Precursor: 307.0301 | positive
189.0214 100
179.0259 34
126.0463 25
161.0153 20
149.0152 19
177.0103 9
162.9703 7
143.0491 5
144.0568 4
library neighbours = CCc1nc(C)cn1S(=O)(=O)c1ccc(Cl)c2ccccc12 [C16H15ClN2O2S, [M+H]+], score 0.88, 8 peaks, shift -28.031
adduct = [M+H]+
neutral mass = 306.0230
candidate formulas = C14H11ClN2O2S (-0.5 ppm), C12H5ClF2N6 (-1.3 ppm), C11H12ClFN2O3S (-4.2 ppm); 40 CHNOPSFCl formulas within 5 ppm
formula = C14H11ClN2O2S
groups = benzene ring; pyrazole; aryl chloride
smiles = S(=O)(=O)(c1ccc(Cl)c2ccccc12)n1ccc(C)n1
instrument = Orbitrap ID-X
collision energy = 60% (normalized)
